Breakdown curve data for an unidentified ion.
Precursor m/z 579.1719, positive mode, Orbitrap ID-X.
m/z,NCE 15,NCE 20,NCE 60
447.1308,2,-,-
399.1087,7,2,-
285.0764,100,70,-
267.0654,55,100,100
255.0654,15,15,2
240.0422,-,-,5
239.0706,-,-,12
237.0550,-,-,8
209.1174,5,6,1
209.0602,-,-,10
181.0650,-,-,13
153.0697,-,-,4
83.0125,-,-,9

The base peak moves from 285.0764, C16H13O5+, at the lowest energy to 267.0654, C16H11O4+, at the highest.
In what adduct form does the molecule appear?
[M+H]+
Neutral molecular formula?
C27H30O14
Which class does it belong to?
Anthracenes / Anthraquinones
In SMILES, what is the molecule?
COc1c(CO)c(OC2OC(COC3OCC(O)C(O)C3O)C(O)C(O)C2O)cc2c1C(=O)c1ccccc1C2=O
Compound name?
damnacanthol-3-O-beta-primeveroside
In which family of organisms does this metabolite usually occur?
Rubiaceae
